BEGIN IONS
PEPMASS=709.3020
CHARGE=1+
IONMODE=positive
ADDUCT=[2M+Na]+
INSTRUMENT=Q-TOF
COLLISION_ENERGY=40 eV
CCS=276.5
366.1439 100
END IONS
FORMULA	C16H18FN7O
SMILES	Cc1cc(NC(=O)NCCCn2ccnn2)nn1-c1cccc(F)c1
